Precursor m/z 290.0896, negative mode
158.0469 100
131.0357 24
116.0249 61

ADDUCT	[M-H]-
FORMULA	C12H13N5O4
FRAGMENTS	158.0469 C7H4N5-, 131.0357 C6H3N4-, 116.0249 C6H2N3-
NEUTRAL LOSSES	C5H8O4 (an anhydropentose) to 158.0469
NP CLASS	Carbohydrates / Nucleosides / Purine nucleos(t)ides
NAME	Toyocamycin
SMILES	N#Cc1cn(C2OC(CO)C(O)C2O)c2ncnc(N)c12
INSTRUMENT	Orbitrap ID-X
COLLISION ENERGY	NCE 60%
